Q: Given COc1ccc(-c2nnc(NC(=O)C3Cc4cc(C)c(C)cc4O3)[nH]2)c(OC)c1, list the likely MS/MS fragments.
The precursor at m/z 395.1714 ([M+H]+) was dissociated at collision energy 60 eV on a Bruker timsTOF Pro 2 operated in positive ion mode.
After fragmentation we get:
mz	84.020	91.055	117.070	119.086	147.081	149.048	150.055	163.061	164.069	177.077	189.041	203.056	206.080	221.104	232.059	247.083
Rel. Int.	0.12	0.31	0.10	1.00	0.14	0.10	0.22	0.28	0.26	0.30	0.14	0.21	0.87	0.20	0.51	0.12
